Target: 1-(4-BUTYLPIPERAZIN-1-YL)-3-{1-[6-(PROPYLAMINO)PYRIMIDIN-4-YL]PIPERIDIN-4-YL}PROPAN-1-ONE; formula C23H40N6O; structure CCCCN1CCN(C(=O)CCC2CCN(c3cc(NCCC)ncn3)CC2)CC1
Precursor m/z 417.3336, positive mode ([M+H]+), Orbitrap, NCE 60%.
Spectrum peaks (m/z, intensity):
**abundant (above 30% of base peak)** 143.1541, 275.1866
**less abundant (5-30%)** 87.0915, 100.1119, 141.1384, 153.1133, 165.1134, 179.1290, 191.1289, 247.1553, 257.1759, 417.3330
